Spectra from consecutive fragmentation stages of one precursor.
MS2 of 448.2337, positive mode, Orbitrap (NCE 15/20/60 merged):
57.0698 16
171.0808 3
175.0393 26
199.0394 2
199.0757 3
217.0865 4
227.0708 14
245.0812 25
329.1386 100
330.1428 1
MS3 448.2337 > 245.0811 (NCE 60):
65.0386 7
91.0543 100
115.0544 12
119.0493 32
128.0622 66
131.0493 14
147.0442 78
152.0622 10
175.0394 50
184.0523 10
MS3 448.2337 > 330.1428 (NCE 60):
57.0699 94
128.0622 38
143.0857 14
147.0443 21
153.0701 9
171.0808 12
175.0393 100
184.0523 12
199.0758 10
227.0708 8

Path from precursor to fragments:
C24H34NO7+ -(C10H21NO3)-> C14H13O4+
Q: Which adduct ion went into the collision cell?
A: [M+NH4]+
Q: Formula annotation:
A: C24H30O7
Q: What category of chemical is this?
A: Phenylpropanoids and polyketides > Coumarins and derivatives > Pyranocoumarins
Q: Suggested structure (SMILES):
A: CC(C)CC(=O)OC1c2c(ccc3ccc(=O)oc23)OC(C)(C)C1OC(=O)CC(C)C
Q: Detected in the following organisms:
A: Glehnia littoralis
